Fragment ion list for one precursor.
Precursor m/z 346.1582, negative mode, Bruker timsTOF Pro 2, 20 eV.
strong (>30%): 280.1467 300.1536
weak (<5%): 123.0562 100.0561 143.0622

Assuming [M+HCOO]-, subtracting the adduct gives 346.1582 - 44.9982 = 301.1600 Da for the neutral.
formula_candidates=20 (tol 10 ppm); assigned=C14H21F2N3O2; error=-0.6 ppm; rdbe=5
Given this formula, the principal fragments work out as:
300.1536 C14H20F2N3O2-, loss of formic acid from the adduct (CH2O2)
280.1467 C14H19FN3O2-, loss of CH3FO2
143.0622 C6H8FN2O-, loss of C9H14FNO3
123.0562 C6H7N2O-, loss of C9H15F2NO3
100.0561 C5H7FN-, loss of C10H15FN2O4
Formula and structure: C14H21F2N3O2; C(C)c1onc(CC)c1CNC(=O)N1CCCC1C(F)F
